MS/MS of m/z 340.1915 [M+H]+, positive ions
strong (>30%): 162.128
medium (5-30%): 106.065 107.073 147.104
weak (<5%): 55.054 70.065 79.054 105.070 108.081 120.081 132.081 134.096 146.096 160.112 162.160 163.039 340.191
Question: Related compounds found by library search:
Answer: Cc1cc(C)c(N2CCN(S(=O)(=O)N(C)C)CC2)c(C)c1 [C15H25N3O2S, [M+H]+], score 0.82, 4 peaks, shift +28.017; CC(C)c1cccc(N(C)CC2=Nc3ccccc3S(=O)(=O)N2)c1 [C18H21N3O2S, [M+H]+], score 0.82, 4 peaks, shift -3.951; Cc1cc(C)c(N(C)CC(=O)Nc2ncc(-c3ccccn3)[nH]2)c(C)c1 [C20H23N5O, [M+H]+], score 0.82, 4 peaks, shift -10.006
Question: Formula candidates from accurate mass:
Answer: C14H25N7OS (+0.3 ppm), C16H28F3NOS (-0.4 ppm), C18H26FNO4 (-1.1 ppm), C21H25NO3 (+2.3 ppm), C19H27F2NS (+2.9 ppm); 16 CHNOPSFCl formulas within 5 ppm
Question: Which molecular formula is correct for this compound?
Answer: C21H25NO3
Question: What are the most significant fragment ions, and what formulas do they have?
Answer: 162.128 C11H16N+; 147.104 C10H13N+; 132.081 C9H10N+; 120.081 C8H10N+; 107.073 C7H9N+; 106.065 C7H8N+
Question: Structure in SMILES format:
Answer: COC(=O)c1ccc(C(=O)CC(Nc2ccc(C)cc2)C(C)C)cc1
Question: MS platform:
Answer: Orbitrap ID-X
Question: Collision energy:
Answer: NCE 15/20/60 merged
